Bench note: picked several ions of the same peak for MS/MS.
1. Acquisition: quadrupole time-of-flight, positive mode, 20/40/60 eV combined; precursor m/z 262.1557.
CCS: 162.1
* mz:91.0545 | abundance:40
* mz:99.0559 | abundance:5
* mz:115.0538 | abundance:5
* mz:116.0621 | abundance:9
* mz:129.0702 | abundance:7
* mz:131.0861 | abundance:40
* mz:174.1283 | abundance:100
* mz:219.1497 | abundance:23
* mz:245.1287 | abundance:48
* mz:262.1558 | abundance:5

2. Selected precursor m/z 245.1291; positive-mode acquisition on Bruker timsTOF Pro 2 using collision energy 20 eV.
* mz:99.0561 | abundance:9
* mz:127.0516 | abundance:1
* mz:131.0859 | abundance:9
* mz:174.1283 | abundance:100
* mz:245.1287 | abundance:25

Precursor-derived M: 261.1484 from 262.1557 as [M+H]+, 261.1484 from 245.1291 as [M+H-NH3]+.
1. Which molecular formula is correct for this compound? C14H19N3O2
2. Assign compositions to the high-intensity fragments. from the [M+H-NH3]+ precursor, 174.1283 C12H16N+; 131.0859 C10H11+; 99.0561 C4H7N2O+
3. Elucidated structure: CC(C(=O)NC(N)=O)N1CCC(c2ccccc2)C1
